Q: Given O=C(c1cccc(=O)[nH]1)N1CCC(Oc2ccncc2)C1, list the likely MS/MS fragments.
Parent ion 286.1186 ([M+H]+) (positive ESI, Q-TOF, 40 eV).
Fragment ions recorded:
66.0349 [62] "C4H4N+"
94.0294 [999] "C5H4NO+"
96.0449 [893] "C5H6NO+"
112.0400 [34] "C5H6NO2+"
122.0243 [222] "C6H4NO2+"
174.0551 [21] "C10H8NO2+"
